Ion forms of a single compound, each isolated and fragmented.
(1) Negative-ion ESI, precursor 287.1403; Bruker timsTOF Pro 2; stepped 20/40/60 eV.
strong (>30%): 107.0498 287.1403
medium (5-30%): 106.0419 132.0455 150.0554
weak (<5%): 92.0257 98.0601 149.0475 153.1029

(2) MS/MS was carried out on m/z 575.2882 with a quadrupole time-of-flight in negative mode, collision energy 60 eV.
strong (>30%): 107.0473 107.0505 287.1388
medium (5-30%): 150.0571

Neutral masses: 288.1476 from 287.1403 as [M-H]-; 288.1477 from 575.2882 as [2M-H]-.
From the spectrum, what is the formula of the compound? C16H20N2O3. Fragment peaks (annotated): from the [2M-H]- precursor, 287.1388 C16H19N2O3-; 150.0571 C8H8NO2-; 107.0505 C7H7O-. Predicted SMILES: N(Cc1c(CC)noc1CC)C(=O)c1ccc(O)cc1C.
